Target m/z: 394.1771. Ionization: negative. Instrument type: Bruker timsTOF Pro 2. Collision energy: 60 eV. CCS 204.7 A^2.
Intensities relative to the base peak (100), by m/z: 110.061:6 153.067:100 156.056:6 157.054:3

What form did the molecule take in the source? [M-H]-. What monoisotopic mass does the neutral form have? 395.1845. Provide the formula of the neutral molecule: C22H25N3O4. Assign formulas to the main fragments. 153.067 C7H9N2O2-, 110.061 C6H8NO-. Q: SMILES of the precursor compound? O=C(CCCN1C(=O)NC2(CCCC2)C1=O)NC(c1ccccc1)c1ccco1. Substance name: 4-{2,4-dioxo-1,3-diazaspiro[4.4]nonan-3-yl}-N-[(furan-2-yl)(phenyl)methyl]butanamide.
